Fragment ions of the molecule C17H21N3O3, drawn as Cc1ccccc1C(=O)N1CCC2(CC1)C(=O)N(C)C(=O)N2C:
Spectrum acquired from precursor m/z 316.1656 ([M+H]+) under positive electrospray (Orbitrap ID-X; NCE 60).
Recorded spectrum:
Intense | 91.0538; 119.0487
Moderate | 109.0644
Faint | 65.0382; 107.0487
